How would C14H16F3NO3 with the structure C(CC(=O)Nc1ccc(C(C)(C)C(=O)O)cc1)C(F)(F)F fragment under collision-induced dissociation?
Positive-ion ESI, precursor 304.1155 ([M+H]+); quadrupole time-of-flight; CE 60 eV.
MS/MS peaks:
strong (>30%): 94.0656 [C6H8N+] 106.0657 [C7H8N+] 77.0387 [C6H5+] 77.0199 [C3H3F2+]
medium (5-30%): 134.0972 93.0578 [C6H7N+] 119.0735 [C8H9N+] 97.0261 [C3H4F3+]
